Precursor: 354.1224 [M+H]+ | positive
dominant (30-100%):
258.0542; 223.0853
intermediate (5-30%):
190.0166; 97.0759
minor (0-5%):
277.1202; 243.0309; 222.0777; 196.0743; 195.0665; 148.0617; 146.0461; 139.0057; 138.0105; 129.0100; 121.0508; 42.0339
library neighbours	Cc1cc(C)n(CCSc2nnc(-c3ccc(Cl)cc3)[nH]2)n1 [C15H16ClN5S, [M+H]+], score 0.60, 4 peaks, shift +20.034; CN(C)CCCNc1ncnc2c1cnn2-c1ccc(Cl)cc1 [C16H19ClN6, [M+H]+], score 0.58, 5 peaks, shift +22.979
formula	C17H16ClN7
precursor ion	C17H17ClN7+
groups	aniline nitrogen, benzene ring, imidazole, pyrazole, pyrimidine, aryl chloride
smiles	Cc1cc(C)nn1-c1nc(Nc2ccc(Cl)cc2)c2ncn(C)c2n1
instrument	Orbitrap ID-X
collision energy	NCE 60
